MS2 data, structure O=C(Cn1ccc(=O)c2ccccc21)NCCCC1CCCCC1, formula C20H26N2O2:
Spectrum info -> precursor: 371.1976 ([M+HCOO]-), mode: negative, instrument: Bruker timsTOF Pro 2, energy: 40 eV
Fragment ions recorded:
strong (>30%): 158.061 [C10H8NO-]
medium (5-30%): 157.054 [C10H7NO-] 144.045 [C9H6NO-]
weak (<5%): 128.052 [C9H6N-] 102.036
